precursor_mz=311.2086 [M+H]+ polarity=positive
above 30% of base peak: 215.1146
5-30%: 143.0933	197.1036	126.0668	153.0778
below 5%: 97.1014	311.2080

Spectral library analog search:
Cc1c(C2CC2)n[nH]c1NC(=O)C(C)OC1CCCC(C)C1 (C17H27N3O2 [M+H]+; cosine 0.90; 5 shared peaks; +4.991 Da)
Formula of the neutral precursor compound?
C15H26N4O3
Can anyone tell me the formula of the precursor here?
C15H27N4O3+
Give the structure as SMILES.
CC(OC1CCCCCC1)C(=O)NCCCc1nc(=O)[nH][nH]1
MS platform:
Bruker timsTOF Pro 2
Energy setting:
20 eV
Collision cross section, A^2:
184.4
